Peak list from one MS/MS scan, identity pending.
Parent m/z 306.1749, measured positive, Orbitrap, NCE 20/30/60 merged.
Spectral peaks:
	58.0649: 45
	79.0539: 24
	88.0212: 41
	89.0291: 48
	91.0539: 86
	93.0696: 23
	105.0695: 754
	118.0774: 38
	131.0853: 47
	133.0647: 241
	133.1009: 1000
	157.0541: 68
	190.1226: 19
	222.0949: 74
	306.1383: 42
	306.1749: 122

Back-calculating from [M+H]+, 306.1749 - 1.0073 yields a neutral mass of 305.1676 Da.
Only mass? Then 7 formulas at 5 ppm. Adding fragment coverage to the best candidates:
C15H23N5S +0.7 ppm, 87%
C13H25FN3O2P +2.6 ppm, 81%
C12H24FN5OS -3.1 ppm, 85%
C12H21F2N5O2 +4.2 ppm, 79%
Result: C15H23N5S (+0.7 ppm, RDBE 7). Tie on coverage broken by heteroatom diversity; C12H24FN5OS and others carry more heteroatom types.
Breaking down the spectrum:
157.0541 C5H9N4S+, loss of C10H15N
133.1009 C10H13+, loss of C5H11N5S
105.0695 C8H9+, loss of C7H15N5S
91.0539 C7H7+, loss of C8H17N5S; benzyl/tropylium
89.0291 C3H7NS+, loss of C12H17N4
Substructure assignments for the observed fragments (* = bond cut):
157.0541 *CCCSc1nnnn1C
133.1009 *Cc1ccc(C(C)C)cc1
91.0539 *Cc1ccc(*)cc1
89.0291 *NCCCS*
Solution: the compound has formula C15H23N5S and SMILES CC(C)c1ccc(CNCCCSc2nnnn2C)cc1.
